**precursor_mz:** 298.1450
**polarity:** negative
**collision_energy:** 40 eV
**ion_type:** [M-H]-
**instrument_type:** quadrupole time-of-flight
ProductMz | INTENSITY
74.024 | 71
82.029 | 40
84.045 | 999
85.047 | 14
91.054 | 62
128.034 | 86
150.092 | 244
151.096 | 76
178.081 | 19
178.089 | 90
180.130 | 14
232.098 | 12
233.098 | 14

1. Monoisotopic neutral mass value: 299.1521
2. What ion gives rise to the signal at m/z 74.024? C2H4NO2-
3. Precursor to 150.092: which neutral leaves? C9H8O2
4. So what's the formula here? C18H21NO3
5. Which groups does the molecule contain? carboxylic acid, amide, benzene ring
6. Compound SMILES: O=C(O)CN(CCc1ccccc1)C(=O)C1CC2C=CC1C2
